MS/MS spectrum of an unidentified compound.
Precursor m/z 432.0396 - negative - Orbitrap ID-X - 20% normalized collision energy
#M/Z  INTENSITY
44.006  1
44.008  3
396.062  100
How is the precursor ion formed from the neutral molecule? [M+Cl]-. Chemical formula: C17H14F3N3O3S. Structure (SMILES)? n1(-c2ccc(S(N)(=O)=O)cc2)nc(C(F)F)cc1-c1ccc(OC)c(F)c1. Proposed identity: Deracoxib.
